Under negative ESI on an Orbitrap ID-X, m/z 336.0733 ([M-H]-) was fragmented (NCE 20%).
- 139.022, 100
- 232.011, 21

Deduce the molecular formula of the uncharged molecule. C16H19NO3S2
Which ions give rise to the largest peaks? 232.011 C8H10NO3S2-; 139.022 C7H7OS-
Which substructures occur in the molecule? ketone, sulfonamide, benzene ring, thiophene
Give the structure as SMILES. CC(=O)c1ccc(CCNS(=O)(=O)CCc2ccccc2)s1
